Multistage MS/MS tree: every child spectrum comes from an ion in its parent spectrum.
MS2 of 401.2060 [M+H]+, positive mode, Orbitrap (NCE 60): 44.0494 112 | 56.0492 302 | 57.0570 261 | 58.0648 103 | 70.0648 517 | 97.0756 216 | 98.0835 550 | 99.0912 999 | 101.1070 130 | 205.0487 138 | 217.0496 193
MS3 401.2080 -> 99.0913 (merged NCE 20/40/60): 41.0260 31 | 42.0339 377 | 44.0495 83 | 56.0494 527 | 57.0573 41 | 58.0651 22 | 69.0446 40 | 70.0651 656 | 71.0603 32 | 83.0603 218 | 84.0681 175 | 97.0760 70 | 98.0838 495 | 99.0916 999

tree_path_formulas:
C22H29N2O5+ -(C17H18O5)-> C5H11N2+
Formula: C22H28N2O5
Smiles: c1(C)cc(=O)oc2c3c(cc(OCC(=O)N4CCN(C)CC4)c12)OC(C)(C)CC3
